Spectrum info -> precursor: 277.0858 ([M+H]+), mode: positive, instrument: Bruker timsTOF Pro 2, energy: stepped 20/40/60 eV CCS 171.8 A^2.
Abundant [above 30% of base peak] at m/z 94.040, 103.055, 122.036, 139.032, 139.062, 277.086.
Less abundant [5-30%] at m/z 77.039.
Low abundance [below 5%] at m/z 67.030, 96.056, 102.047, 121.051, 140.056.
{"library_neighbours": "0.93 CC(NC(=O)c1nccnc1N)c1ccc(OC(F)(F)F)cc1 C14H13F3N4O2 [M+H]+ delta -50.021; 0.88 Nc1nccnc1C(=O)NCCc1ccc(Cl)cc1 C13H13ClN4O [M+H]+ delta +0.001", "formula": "C13H13ClN4O", "smiles": "c1(C(=O)NC(C)c2cccc(Cl)c2)nccnc1N"}
